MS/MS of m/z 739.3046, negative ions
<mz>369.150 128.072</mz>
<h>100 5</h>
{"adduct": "[2M-H]-", "formula": "C17H26N2O5S", "groups": "carboxylic acid; sulfonamide; benzene ring; piperidine", "smiles": "CC(C)Oc1ccc(CCNS(=O)(=O)N2CCC(C(=O)O)CC2)cc1", "instrument": "Bruker timsTOF Pro 2", "collision_energy": "40 eV", "ccs": "260.4"}
